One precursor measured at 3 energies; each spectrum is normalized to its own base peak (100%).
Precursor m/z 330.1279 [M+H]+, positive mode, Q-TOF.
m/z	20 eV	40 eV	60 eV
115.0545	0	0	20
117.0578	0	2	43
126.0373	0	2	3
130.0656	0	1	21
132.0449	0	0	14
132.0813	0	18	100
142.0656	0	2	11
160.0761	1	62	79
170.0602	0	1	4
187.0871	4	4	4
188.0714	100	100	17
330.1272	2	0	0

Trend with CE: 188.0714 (C11H10NO2+) dominant early, 132.0813 (C9H10N+) dominant late.
Fragment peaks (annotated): 188.0714 C11H10NO2+, 160.0761 C10H10NO+, 142.0656 C10H8N+, 132.0813 C9H10N+, 132.0449 C8H6NO+, 130.0656 C9H8N+, 117.0578 C8H7N+, 115.0545 C9H7+. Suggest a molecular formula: C17H19N3O2S. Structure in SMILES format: Cc1cnc(C(C)NC(=O)c2ccccc2N2CCCC2=O)s1. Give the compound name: N-[1-(5-methyl-1,3-thiazol-2-yl)ethyl]-2-(2-oxopyrrolidin-1-yl)benzamide.
